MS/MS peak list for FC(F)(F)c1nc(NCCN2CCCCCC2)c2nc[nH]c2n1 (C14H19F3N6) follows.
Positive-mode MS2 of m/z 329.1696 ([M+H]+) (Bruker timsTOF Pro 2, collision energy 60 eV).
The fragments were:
119.0360 85 C5H3N4+
145.0517 43 C7H5N4+
157.0329 42
160.0626 70 C7H6N5+
183.0490 93 C7H5F2N4+
190.0530 37 C8H5FN5+
210.0592 100 C8H6F2N5+
230.0656 81 C8H7F3N5+
Collision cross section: 168.2
